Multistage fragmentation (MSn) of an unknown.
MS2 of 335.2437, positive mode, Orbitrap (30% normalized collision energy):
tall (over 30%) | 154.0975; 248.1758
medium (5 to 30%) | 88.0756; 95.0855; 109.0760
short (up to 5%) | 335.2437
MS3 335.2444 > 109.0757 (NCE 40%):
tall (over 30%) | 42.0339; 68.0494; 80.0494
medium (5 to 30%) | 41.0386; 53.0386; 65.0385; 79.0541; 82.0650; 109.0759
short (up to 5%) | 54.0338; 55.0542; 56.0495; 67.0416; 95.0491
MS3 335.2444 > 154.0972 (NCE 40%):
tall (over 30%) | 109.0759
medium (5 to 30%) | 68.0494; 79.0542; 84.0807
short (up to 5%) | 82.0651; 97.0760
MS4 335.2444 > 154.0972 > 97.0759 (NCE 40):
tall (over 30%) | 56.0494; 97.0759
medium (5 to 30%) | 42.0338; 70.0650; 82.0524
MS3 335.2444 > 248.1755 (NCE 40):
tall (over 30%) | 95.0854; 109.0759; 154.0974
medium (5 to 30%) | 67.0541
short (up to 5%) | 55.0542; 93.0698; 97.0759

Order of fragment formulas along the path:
C18H31N4O2+ -(C12H22N2O2)-> C6H9N2+
C18H31N4O2+ -(C11H19NO)-> C7H12N3O+ -(C2H3NO)-> C5H9N2+
C18H31N4O2+ -(C4H9NO)-> C14H22N3O+
Which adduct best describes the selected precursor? [M+H]+. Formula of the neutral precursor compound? C18H30N4O2. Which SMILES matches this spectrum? Cc1cc(C)n(CC(=O)NCC2(N3CCOCC3)CCCCC2)n1.
